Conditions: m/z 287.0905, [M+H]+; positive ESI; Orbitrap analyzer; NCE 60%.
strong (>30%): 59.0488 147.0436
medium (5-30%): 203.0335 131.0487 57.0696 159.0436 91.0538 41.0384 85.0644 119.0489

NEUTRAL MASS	286.0841
PRECURSOR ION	C16H15O5+
FRAGMENTS	203.0335 C11H7O4+; 159.0436 C10H7O2+; 85.0644 C5H9O+; 59.0488 C3H7O+; 57.0696 C4H9+; 41.0384 C3H5+
DIAGNOSTIC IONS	57.0696 = butyl cation
FORMULA	C16H14O5
RDBE	10
CLASS	Phenylpropanoids and polyketides > Coumarins and derivatives
NP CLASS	Shikimates and Phenylpropanoids / Coumarins
GROUPS	benzene ring, furan, epoxide
NAME	(+)-Oxypeucedanin
SMILES	CC1(C)OC1COc1c2ccoc2cc2oc(=O)ccc12
